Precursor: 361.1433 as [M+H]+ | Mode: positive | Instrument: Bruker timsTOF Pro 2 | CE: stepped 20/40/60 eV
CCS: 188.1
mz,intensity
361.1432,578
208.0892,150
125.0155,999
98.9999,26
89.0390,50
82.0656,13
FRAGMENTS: 208.0892 C12H15ClN+; 125.0155 C7H6Cl+; 89.0390 C7H5+
FORMULA: C18H21ClN4O2
GROUPS: amide; methoxy; tertiary amine; benzene ring; piperidine; aryl chloride
SMILES: C1CC(NC(=O)c2ccc(OC)nn2)CCN1Cc1ccc(Cl)cc1
